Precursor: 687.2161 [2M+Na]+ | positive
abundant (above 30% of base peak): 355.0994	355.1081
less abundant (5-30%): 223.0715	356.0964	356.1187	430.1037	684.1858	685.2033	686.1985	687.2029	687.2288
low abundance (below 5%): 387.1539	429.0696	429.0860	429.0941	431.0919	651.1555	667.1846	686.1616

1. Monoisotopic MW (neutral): 332.1148
2. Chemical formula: C15H16F4N2O2
3. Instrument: Bruker timsTOF Pro 2
4. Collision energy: 20 eV
5. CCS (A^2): 239.8
